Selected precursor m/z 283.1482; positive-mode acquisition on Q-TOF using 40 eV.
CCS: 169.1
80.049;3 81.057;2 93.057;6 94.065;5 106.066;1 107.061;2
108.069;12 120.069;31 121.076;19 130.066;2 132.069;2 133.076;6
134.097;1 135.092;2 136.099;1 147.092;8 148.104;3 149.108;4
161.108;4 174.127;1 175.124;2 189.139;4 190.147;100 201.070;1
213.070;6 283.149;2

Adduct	[M+H]+
Neutral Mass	282.1402
Candidate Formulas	C14H22N2O2S (+2.6 ppm), C19H19FO (-3.8 ppm), C12H24FO4P (+4.6 ppm); 21 CHNOPSFCl formulas within 10 ppm
Formula	C14H22N2O2S
Groups	aniline nitrogen, sulfonamide, benzene ring
Smiles	C1CCCCN(c2cccc(NS(=O)(=O)CC)c2)C1
Name	N-[3-(azepan-1-yl)phenyl]ethane-1-sulfonamide
